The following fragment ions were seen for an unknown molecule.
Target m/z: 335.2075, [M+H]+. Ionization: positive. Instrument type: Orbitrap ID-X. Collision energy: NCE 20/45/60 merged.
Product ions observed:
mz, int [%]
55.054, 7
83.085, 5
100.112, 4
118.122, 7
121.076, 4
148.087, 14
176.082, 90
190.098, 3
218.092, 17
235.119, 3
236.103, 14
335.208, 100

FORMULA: C17H26N4O3
SMILES: CCC(C)C(CO)NC(=O)CCc1c(C)nc2cc(=O)[nH]n2c1C
